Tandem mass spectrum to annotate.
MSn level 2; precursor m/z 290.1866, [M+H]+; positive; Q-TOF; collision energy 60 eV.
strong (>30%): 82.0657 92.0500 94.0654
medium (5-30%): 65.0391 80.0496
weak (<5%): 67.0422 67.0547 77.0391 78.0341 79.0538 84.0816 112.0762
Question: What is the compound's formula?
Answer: C16H23N3O2
Question: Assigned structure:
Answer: O=C(NC1CC1)C(O)C1CCN(Cc2cccnc2)CC1
Question: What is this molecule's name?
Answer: N-cyclopropyl-2-hydroxy-2-{1-[(pyridin-3-yl)methyl]piperidin-4-yl}acetamide
